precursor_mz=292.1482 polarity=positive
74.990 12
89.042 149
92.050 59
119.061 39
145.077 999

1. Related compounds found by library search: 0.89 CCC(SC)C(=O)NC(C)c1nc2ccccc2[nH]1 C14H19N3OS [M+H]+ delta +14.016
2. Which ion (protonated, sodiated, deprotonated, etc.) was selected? [M+H]+
3. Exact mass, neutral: 291.1405
4. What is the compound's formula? C15H21N3OS
5. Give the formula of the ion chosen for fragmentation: C15H22N3OS+
6. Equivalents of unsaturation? 7
7. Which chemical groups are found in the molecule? amide; thioether; benzene ring; imidazole
8. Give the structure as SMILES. CCC(CC(=O)NC(C)c1nc2ccccc2[nH]1)SC
9. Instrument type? Bruker timsTOF Pro 2
10. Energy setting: 40 eV
11. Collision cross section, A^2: 169.1
